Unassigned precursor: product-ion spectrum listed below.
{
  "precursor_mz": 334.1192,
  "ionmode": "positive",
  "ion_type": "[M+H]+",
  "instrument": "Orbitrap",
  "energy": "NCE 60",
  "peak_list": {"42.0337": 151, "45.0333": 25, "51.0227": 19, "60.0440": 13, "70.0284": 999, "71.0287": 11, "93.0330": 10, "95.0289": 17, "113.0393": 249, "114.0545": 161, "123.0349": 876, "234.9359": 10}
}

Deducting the [M+H]+ adduct from the precursor gives 334.1192 - 1.0073 = 333.1119 Da.
35 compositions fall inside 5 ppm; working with C16H16FN3O4 (-1.7 ppm; RDBE 10).
Fragment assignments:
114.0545 C5H8NO2+, loss of C11H9FN2O2
70.0284 C3H4NO+, loss of C13H13FN2O3
42.0337 C2H4N+, loss of C14H13FN2O4
Matched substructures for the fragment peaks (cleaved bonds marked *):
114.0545 *C(=O)N1CCOCC1
So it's C1COCCN1C(=O)c1nn(-c2ccc(F)cc2)c(=O)cc1OC, which fits C16H16FN3O4.
